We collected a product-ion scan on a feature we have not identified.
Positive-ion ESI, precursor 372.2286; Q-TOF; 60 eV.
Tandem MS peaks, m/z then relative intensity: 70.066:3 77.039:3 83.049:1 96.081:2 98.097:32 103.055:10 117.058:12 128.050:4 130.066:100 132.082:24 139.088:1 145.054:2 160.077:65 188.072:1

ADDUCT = [M+H]+
NEUTRAL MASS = 371.2209
PRECURSOR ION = C21H30N3O3+
FRAGMENTS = 160.077 C10H10NO+; 132.082 C9H10N+; 130.066 C9H8N+; 117.058 C8H7N+; 98.097 C6H12N+
DIAGNOSTIC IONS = 130.066 = indolylmethyl (quinolinium), 77.039 = phenyl
FORMULA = C21H29N3O3
RDBE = 9
GROUPS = amide; methoxy; tertiary amine; benzene ring; indole; piperidine
SMILES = COc1cccc2[nH]cc(CC(=O)NC3CCN(CC4CCOC4)CC3)c12
